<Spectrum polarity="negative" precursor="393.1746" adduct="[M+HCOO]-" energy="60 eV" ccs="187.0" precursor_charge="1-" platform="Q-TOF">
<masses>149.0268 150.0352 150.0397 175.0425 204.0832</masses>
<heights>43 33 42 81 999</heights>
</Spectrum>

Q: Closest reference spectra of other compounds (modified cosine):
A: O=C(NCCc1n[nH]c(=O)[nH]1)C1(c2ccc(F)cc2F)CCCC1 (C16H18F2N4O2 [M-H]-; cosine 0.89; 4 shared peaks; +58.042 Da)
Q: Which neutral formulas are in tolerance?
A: C18H22F2N4O (+0.7 ppm), C12H24N6O6 (+1.9 ppm), C18H30F2S2 (+2.0 ppm), C16H27F2N2O2P (-4.1 ppm), C10H21FN10O3 (-5.2 ppm); 45 CHNOPSFCl formulas within 10 ppm
Q: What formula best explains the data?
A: C18H22F2N4O
Q: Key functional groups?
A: amide; benzene ring; aryl fluoride
Q: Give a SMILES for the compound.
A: Cn1ncnc1CCCNC(=O)C1(c2ccc(F)cc2F)CCCC1
Q: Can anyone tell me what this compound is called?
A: 1-(2,4-difluorophenyl)-N-[3-(1-methyl-1H-1,2,4-triazol-5-yl)propyl]cyclopentane-1-carboxamide
